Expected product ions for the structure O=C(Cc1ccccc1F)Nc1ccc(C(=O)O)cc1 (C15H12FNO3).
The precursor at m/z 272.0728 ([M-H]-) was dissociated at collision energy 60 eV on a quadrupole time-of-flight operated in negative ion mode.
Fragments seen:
91.0532, int 3 / 92.0510, int 100 [C6H6N-] / 109.0456, int 68 [C7H6F-] / 118.0300, int 34 [C7H4NO-] / 131.0347, int 2 / 131.0387, int 14 / 132.0458, int 62 [C8H6NO-] / 135.0237, int 3 / 166.0682, int 31
CCS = 163.2
